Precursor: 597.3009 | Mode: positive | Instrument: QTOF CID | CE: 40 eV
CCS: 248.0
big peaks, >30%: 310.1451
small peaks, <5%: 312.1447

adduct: [2M+Na]+
neutral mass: 287.1555
formula: C14H25NO3S
fragments: 310.1451 C14H25NNaO3S+
